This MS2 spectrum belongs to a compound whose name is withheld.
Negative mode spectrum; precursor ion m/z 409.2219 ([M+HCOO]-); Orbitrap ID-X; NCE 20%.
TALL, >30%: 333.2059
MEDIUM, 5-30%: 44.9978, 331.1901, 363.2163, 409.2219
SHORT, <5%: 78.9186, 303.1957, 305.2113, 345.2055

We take [M+HCOO]-, so the intact neutral weighs 409.2219 - 44.9982 = 364.2237 Da.
Filtering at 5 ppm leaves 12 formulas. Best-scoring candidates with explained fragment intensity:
C15H33N4O4P -0.7 ppm, 99%
C16H33ClN4O3 -1.2 ppm, 99%
C21H32O5 -3.5 ppm, 99%
Coverage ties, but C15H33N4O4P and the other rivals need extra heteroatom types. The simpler C21H32O5 is right (-3.5 ppm; RDBE 6).
Product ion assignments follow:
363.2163 C21H31O5-, loss of formic acid from the adduct (CH2O2)
333.2059 C20H29O4-, loss of C2H4O3
331.1901 C20H27O4-, loss of C2H6O3
305.2113 C19H29O3-, loss of C3H4O4
What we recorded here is Tetrahydrocortisone, with formula C21H32O5 and SMILES C12(C)CC(=O)C3C(CCC4CC(O)CCC43C)C1CCC2(O)C(=O)CO.
Into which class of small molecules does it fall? Lipids and lipid-like molecules > Steroids and steroid derivatives > Hydroxysteroids
